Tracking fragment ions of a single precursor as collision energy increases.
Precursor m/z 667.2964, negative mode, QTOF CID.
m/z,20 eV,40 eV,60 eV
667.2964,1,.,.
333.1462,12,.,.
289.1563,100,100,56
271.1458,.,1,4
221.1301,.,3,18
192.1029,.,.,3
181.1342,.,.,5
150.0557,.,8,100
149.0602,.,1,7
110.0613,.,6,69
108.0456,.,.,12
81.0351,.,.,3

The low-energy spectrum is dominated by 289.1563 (C16H21N2O3-), the high-energy spectrum by 150.0557 (C8H8NO2-).
1. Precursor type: [2M-H]-
2. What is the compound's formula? C17H22N2O5
3. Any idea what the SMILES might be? CC1(C)CN(C(=O)C2CC2)CCN1C(=O)c1ccoc1CC(=O)O
4. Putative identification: 2-[3-(4-cyclopropanecarbonyl-2,2-dimethylpiperazine-1-carbonyl)furan-2-yl]acetic acid
